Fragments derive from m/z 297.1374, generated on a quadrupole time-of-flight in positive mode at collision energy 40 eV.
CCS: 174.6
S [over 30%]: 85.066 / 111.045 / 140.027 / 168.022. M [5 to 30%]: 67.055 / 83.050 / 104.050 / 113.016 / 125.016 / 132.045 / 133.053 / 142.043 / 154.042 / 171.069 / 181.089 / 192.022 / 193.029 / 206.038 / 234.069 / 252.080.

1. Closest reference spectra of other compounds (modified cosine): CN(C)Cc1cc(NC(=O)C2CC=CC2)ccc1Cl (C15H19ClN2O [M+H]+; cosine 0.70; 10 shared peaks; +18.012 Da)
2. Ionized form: [M+H]+
3. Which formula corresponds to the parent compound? C15H21ClN2O2
4. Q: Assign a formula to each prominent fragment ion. 234.069 C13H13ClNO+; 206.038 C11H9ClNO+; 168.022 C8H7ClNO+; 140.027 C7H7ClN+; 125.016 C7H6Cl+; 113.016 C6H6Cl+; 111.045 C6H7O2+; 85.066 C5H9O+
5. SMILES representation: CN(C)Cc1cc(NC(=O)C2CCCOC2)ccc1Cl
